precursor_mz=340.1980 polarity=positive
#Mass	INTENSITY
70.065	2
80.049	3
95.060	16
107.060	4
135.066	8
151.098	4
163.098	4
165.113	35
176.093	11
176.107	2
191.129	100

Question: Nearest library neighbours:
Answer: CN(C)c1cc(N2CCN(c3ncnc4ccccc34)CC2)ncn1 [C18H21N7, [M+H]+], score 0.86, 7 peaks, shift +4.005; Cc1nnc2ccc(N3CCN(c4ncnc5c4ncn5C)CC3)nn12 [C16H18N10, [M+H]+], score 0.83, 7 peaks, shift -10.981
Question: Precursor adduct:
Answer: [M+H]+
Question: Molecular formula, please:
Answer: C16H21N9
Question: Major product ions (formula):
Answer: 191.129 C10H15N4+, 176.093 C8H10N5+, 165.113 C8H13N4+
Question: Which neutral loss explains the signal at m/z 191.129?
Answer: C6H7N5
Question: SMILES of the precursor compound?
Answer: Cc1nnc2ccc(N3CCN(c4cc(N(C)C)ncn4)CC3)nn12
Question: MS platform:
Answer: Orbitrap ID-X
Question: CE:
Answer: NCE 60%
